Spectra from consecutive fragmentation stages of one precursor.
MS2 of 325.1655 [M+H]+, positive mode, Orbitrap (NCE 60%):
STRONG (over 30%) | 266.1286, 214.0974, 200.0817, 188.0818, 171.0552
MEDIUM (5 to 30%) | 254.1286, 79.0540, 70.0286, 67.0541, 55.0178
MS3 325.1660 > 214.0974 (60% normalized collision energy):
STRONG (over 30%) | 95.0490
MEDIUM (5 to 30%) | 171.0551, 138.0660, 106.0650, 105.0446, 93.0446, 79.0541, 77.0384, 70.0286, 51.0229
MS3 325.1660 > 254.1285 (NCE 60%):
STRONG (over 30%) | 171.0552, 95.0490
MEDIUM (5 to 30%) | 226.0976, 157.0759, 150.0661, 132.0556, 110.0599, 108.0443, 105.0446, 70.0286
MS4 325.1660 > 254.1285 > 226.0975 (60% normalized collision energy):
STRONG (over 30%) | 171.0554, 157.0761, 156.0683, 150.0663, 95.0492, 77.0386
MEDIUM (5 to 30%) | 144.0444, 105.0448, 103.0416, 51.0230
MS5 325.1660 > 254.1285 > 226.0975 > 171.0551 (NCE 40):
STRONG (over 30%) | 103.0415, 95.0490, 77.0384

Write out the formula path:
C18H21N4O2+ -(C6H9NO)-> C12H12N3O+
C18H21N4O2+ -(C3H5NO)-> C15H16N3O+ -(C2H4)-> C13H12N3O+ -(C3H5N)-> C10H7N2O+
Formula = C18H20N4O2
Smiles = O=C1CC2(CCCN(c3nccc(Oc4ccccc4)n3)C2)CN1
